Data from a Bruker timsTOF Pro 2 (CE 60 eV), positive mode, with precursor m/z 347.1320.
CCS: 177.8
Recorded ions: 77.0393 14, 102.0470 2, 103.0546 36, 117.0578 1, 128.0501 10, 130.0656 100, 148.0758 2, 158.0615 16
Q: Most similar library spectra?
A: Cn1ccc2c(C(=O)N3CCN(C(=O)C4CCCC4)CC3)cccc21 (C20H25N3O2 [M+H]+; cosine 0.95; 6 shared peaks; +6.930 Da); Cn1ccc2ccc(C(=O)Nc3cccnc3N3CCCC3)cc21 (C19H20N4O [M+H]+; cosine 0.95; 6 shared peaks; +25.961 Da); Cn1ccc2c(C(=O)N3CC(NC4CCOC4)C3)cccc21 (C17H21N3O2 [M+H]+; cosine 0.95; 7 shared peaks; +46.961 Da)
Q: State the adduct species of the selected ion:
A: [M+H]+
Q: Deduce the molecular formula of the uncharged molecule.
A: C17H16F2N4O2
Q: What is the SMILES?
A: Cn1ccc2c(C(=O)NC3(c4noc(C(F)F)n4)CCC3)cccc21
